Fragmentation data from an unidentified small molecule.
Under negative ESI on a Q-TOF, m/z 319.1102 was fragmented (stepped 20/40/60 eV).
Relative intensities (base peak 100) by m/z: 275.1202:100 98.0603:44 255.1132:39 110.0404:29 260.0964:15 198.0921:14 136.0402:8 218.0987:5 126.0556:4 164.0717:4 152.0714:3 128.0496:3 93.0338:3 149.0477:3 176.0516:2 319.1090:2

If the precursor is [M-H]-, then M = 319.1102 + 1.0073 = 320.1175 Da.
59 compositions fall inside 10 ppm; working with C16H17FN2O4 (+0.8 ppm; RDBE 9).
Given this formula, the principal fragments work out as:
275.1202 C15H16FN2O2-, loss of carbon dioxide (CO2)
260.0964 C14H13FN2O2-, loss of C2H3O2
255.1132 C15H15N2O2-, loss of CHFO2
110.0404 C6H5FN-, loss of C10H11NO4
98.0603 C5H8NO-, loss of C11H8FNO3
Annotation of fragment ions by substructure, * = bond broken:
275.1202 *C1(C(=O)N(C)C2CCN(c3ccccc3F)C2=O)CC1
260.0964 *N(C(=O)C1(*)CC1)C1CCN(c2ccccc2F)C1=O
255.1132 *c1ccccc1N1CCC(N(C)C(=O)C2(*)CC2)C1=O
110.0404 *N(*)c1ccccc1F
Which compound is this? 1-{[1-(2-fluorophenyl)-2-oxopyrrolidin-3-yl](methyl)carbamoyl}cyclopropane-1-carboxylic acid, C16H17FN2O4, SMILES CN(C(=O)C1(C(=O)O)CC1)C1CCN(c2ccccc2F)C1=O.
WARNING: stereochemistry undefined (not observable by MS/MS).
